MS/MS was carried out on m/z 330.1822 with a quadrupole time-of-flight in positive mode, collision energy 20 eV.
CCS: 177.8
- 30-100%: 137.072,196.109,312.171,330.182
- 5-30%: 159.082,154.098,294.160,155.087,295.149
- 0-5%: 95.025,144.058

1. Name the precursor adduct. [M+H]+
2. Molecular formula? C18H23N3O3
3. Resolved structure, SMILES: CC(C)n1cnc(C(=O)N2CC(O)CC2c2cccc(OC)c2)c1
